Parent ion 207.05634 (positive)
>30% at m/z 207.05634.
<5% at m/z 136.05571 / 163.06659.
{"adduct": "[M+H]+", "neutral_mass": "206.0492", "candidate_formulas": "C10H7FN2O2 (-0.4 ppm), C7H11ClF4 (+2.5 ppm), C5H10F4N2S (-4.9 ppm); 6 CHNOPSFCl formulas within 5 ppm", "formula": "C10H7FN2O2", "rdbe": "8", "smiles": "O=C(O)c1cncn1-c1ccc(F)cc1", "instrument": "Orbitrap ID-X", "collision_energy": "NCE 20%"}
